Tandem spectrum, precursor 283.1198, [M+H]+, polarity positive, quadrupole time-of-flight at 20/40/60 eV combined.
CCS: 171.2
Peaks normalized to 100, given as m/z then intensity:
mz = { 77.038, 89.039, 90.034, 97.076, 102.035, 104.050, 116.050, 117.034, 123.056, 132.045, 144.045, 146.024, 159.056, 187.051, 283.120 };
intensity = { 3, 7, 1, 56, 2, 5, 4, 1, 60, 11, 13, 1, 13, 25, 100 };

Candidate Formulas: C15H14N4O2 (+3.0 ppm), C11H22O6S (-4.2 ppm), C10H14F4N4O (+7.6 ppm); 27 CHNOPSFCl formulas within 10 ppm
Formula: C15H14N4O2
Diagnostic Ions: 77.038 = phenyl
Rdbe: 11
Groups: amide; benzene ring; pyrazole
Smiles: c1coc(-c2cccc(NC(=O)c3cc(C)nn3C)c2)n1
